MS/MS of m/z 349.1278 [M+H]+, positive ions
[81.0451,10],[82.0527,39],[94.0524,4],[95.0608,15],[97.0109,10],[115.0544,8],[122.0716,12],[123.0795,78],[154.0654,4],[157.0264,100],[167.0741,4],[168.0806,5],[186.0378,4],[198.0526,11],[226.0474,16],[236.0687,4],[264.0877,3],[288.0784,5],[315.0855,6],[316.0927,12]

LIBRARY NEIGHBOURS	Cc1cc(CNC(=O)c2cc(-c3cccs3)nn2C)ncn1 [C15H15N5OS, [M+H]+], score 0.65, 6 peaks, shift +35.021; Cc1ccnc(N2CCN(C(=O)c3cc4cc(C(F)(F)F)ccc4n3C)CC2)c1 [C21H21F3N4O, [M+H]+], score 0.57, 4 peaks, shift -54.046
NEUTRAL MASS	348.1198
FORMULA	C17H15F3N4O
FRAGMENTS	316.0927 C16H11F3N4+; 226.0474 C11H7F3NO+; 95.0608 C5H7N2+
GROUPS	amide; benzene ring; indole; pyrimidine; trifluoromethyl
NAME	1-methyl-N-[(2-methylpyrimidin-4-yl)methyl]-5-(trifluoromethyl)-1H-indole-2-carboxamide
SMILES	Cc1nccc(CNC(=O)c2cc3cc(C(F)(F)F)ccc3n2C)n1
INSTRUMENT	Bruker timsTOF Pro 2
COLLISION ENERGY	60 eV
CCS	184.8
